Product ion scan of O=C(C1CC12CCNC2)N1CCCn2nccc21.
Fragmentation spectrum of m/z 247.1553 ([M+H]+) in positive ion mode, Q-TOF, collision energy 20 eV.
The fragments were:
strong (>30%): 124.0873 178.0979 247.1550
medium (5-30%): 70.0654 124.0760 136.0876 150.0662 218.1284
weak (<5%): 68.0489 96.0805 230.1292
Ion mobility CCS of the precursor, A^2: 158.9
